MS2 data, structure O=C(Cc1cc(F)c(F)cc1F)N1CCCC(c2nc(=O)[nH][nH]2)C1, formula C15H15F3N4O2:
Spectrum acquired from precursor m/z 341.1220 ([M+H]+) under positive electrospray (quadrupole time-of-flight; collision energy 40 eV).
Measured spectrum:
98.036 4
125.071 3 C6H9N2O+
138.066 4 C6H8N3O+
140.082 100
145.026 61 C7H4F3+
152.082 6 C7H10N3O+
167.094 2
169.109 55
CCS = 170.7
